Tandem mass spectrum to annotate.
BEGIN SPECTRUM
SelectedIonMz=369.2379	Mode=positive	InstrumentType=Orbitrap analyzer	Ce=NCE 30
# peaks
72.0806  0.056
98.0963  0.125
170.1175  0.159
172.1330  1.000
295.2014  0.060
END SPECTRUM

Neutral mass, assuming [M+H]+: 369.2379 - 1.0073 = 368.2306 Da.
Formula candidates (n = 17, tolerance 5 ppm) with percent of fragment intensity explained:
C19H32N2O5 -1.4 ppm, 100%
C13H33N6O4P +1.4 ppm, 100%
C12H29FN8O4 +2.8 ppm, 100%
Equal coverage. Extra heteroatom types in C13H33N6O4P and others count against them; C19H32N2O5 stands (-1.4 ppm, RDBE 5).
Main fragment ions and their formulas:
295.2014 C16H27N2O3+, loss of C3H6O2
172.1330 C9H18NO2+, loss of C10H15NO3
170.1175 C9H16NO2+, loss of C10H17NO3
98.0963 C6H12N+, loss of C13H21NO5
72.0806 C4H10N+, loss of C15H23NO5
Matched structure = Perindopril, C19H32N2O5, C(CC)C(NC(C)C(=O)N1C(C(=O)O)CC2CCCCC21)C(=O)OCC
Any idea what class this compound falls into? Organic acids and derivatives > Carboxylic acids and derivatives > Amino acids, peptides, and analogues
